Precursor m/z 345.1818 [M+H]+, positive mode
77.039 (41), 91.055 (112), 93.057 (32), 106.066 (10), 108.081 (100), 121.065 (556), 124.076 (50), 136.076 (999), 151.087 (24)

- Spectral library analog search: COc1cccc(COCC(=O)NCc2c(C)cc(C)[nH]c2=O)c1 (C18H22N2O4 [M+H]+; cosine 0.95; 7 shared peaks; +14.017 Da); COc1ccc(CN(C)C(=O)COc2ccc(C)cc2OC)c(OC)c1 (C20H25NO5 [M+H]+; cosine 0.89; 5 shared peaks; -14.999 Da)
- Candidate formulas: C19H24N2O4 (+2.7 ppm), C11H28N4O6S (+4.6 ppm), C15H30ClFO5 (-6.0 ppm), C12H29FN4O2S2 (+8.5 ppm); 53 CHNOPSFCl formulas within 10 ppm
- Which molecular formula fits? C19H24N2O4
- Fragment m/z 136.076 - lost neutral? C11H15NO3
- Fingerprint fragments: 91.055 = benzyl/tropylium; 77.039 = phenyl
- Molecular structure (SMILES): COc1cccc(COC(C)C(=O)NCc2c(C)cc(C)[nH]c2=O)c1
- Instrument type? Bruker timsTOF Pro 2
- CE: 40 eV
- Collision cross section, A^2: 175.4
